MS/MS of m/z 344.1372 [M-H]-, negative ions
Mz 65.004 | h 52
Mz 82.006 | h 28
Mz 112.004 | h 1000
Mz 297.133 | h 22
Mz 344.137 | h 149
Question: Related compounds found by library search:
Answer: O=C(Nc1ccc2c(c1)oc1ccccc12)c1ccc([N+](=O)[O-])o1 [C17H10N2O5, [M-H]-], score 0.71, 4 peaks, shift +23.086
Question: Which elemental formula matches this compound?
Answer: C16H19N5O4
Question: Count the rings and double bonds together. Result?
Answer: 10
Question: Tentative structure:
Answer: Cc1cc(N2CCC(NC(=O)c3ccc([N+](=O)[O-])o3)CC2)nc(C)n1
Question: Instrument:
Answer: Bruker timsTOF Pro 2
Question: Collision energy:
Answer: 20 eV
Question: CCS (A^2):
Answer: 192.4
